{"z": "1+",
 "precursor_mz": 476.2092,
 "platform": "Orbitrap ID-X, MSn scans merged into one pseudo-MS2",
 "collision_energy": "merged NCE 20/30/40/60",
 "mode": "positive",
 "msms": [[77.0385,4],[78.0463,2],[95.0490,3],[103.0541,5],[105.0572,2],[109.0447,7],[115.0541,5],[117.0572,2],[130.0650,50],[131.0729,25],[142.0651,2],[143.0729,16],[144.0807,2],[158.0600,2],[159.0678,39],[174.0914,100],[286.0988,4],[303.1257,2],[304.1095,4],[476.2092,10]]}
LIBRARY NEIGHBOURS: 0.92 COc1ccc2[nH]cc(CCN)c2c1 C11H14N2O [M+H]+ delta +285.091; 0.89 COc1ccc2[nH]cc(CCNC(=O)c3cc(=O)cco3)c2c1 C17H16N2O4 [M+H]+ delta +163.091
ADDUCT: [M+H]+
NEUTRAL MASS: 475.2020
CANDIDATE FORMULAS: C26H26FN5O3 (-0.1 ppm), C17H32ClF6N3O3 (-3.6 ppm), C19H31F2N7OS2 (+4.1 ppm); 96 CHNOPSFCl formulas within 5 ppm
FORMULA: C26H26FN5O3
DIAGNOSTIC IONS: 130.0650 = indolylmethyl (quinolinium), 109.0447 = fluorobenzyl, 77.0385 = phenyl
SMILES: COc1ccc2[nH]cc(CCNC(=O)c3cc4n(n3)CCCN(Cc3ccc(F)cc3)C4=O)c2c1
